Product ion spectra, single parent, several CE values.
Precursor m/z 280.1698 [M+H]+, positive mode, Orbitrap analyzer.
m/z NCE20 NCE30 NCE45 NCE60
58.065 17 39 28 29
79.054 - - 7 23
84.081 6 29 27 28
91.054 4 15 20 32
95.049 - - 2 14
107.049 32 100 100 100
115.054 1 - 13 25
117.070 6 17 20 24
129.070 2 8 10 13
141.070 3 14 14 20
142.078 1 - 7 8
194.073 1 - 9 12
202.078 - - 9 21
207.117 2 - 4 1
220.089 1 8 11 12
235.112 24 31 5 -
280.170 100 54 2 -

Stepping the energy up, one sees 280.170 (C19H22NO+) lose its lead to 107.049 (C7H7O+).
{"formula": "C19H21NO", "smiles": "CN(C)CCC=C1c2ccccc2COc2ccccc21", "name": "doxepin"}
